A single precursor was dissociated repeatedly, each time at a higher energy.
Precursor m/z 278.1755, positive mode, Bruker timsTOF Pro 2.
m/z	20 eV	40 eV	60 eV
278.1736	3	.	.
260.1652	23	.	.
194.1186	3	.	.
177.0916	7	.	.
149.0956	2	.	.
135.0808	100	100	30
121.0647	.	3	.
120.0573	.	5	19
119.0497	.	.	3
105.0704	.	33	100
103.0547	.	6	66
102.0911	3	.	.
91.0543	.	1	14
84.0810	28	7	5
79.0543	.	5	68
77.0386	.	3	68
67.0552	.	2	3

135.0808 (C9H11O+) is most intense at low collision energy but is overtaken by 105.0704 (C8H9+) at high collision energy.
ADDUCT	[M+H]+
FRAGMENTS	260.1652 C16H22NO2+, 135.0808 C9H11O+, 120.0573 C8H8O+, 105.0704 C8H9+, 103.0547 C8H7+, 91.0543 C7H7+, 84.0810 C5H10N+, 79.0543 C6H7+
FORMULA	C16H23NO3
SMILES	COc1ccccc1C(C)CC(=O)NC1CC(C)(O)C1
